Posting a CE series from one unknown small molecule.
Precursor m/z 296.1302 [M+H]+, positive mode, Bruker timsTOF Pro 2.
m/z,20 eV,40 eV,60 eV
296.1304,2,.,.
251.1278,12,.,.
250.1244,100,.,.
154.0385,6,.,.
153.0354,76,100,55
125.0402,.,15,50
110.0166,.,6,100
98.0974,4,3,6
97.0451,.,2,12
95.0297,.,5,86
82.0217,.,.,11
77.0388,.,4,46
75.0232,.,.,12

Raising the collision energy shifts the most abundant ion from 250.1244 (C14H17FNO2+) to 110.0166 (C6H3FO+).
Question: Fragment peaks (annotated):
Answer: 250.1244 C14H17FNO2+, 153.0354 C8H6FO2+, 125.0402 C7H6FO+, 110.0166 C6H3FO+, 97.0451 C6H6F+, 95.0297 C6H4F+, 82.0217 C5H3F+, 77.0388 C6H5+
Question: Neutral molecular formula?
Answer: C15H18FNO4
Question: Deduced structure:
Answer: COc1cccc(C(=O)NC2(C(=O)O)CCCCC2)c1F
